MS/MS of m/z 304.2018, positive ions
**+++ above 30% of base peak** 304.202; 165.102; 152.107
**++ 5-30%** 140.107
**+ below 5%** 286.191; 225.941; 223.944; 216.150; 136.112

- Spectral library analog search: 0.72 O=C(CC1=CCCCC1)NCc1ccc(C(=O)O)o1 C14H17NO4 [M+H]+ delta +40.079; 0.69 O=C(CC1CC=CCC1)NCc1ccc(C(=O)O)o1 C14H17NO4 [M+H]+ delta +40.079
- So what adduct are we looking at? [M+H]+
- Neutral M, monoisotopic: 303.1947
- Which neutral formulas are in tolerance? C17H25N3O2 (-0.5 ppm), C12H26ClN7 (+2.3 ppm), C10H25N9S (-2.8 ppm), C14H26FN3O3 (-4.3 ppm); 6 CHNOPSFCl formulas within 5 ppm
- What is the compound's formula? C17H25N3O2
- Give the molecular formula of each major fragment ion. 165.102 C9H13N2O+; 152.107 C9H14NO+; 140.107 C8H14NO+
- Proposed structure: Cn1nccc1C1OCCC1CN1CC2CC3CC2C1C3O
- MS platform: Orbitrap ID-X
- Which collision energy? NCE 20
